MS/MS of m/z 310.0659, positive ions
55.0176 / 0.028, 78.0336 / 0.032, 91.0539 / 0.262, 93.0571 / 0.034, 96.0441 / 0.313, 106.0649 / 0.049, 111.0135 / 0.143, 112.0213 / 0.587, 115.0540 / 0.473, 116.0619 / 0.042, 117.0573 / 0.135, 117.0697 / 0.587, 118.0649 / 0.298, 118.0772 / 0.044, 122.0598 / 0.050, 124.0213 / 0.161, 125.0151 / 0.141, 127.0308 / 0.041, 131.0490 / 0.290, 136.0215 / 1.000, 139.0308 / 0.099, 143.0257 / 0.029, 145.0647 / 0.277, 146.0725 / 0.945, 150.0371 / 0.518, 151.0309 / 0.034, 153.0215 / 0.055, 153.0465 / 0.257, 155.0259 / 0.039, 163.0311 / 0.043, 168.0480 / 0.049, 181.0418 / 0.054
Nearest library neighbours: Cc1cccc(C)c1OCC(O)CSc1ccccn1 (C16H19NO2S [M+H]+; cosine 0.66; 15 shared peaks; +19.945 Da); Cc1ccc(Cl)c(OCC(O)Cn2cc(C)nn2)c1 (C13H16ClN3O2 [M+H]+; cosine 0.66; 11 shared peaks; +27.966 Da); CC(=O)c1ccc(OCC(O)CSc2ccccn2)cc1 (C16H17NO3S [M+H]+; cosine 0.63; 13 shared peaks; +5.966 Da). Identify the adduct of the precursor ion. [M+H]+. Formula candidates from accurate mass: C15H16ClNO2S (-1.3 ppm), C12H14ClF2NO4 (+2.2 ppm), C8H13ClFN7OS (+3.7 ppm), C10H10F3N3O5 (+4.4 ppm), C7H15Cl2F2N5O2 (+5.0 ppm); 34 CHNOPSFCl formulas within 5 ppm. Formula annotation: C15H16ClNO2S. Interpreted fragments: 150.0371 C8H8NS+, 145.0647 C10H9O+, 136.0215 C7H6NS+, 131.0490 C9H7O+, 117.0697 C9H9+, 115.0540 C9H7+, 112.0213 C5H6NS+, 91.0539 C7H7+. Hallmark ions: 125.0151 = chlorobenzyl. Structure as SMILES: Cc1cc(OCC(O)CSc2ccccn2)ccc1Cl. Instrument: Orbitrap ID-X. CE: NCE 60%.
